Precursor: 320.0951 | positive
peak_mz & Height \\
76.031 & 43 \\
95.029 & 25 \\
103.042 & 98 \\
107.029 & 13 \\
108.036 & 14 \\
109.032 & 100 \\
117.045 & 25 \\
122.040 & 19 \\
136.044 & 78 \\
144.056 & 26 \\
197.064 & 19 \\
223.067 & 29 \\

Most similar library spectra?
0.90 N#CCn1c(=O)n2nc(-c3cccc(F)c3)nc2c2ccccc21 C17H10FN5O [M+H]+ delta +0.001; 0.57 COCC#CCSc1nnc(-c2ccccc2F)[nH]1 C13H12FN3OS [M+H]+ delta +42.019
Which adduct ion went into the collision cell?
[M+H]+
Formula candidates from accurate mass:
C11H15ClF5N3 (+1.1 ppm), C17H10FN5O (+2.8 ppm), C10H20Cl2FN3O3 (+3.9 ppm), C9H17F3N3O4P (-9.6 ppm); 56 CHNOPSFCl formulas within 10 ppm
Molecular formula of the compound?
C17H10FN5O
Annotated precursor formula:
C17H11FN5O+
Putative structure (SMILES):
N#CCn1c(=O)n2nc(-c3ccc(F)cc3)nc2c2ccccc21
Name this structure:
2-[2-(4-fluorophenyl)-5-oxo-5H,6H-[1,2,4]triazolo[1,5-c]quinazolin-6-yl]acetonitrile
Which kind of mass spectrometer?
Bruker timsTOF Pro 2
Collision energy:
60 eV
CCS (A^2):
174.4
